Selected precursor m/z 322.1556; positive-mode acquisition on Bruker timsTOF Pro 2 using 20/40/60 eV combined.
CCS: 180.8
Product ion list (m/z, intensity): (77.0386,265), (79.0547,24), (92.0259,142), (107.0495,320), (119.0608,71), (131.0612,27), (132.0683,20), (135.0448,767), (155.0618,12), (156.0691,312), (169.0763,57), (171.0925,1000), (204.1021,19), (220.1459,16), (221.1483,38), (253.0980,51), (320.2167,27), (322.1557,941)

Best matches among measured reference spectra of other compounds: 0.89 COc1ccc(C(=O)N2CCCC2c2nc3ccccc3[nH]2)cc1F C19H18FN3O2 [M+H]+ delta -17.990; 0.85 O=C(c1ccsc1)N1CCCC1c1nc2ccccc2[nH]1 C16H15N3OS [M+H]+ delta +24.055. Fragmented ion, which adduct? [M+H]+. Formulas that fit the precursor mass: C13H25Cl2N5 (-1.2 ppm), C19H19N3O2 (+1.9 ppm), C17H24NO3P (-3.3 ppm); 33 CHNOPSFCl formulas within 10 ppm. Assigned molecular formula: C19H19N3O2. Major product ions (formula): 171.0925 C11H11N2+, 169.0763 C11H9N2+, 156.0691 C10H8N2+, 135.0448 C8H7O2+, 119.0608 C7H7N2+, 107.0495 C7H7O+, 77.0386 C6H5+. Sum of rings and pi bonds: 12. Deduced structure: COc1cccc(C(=O)N2CCCC2c2nc3ccccc3[nH]2)c1.
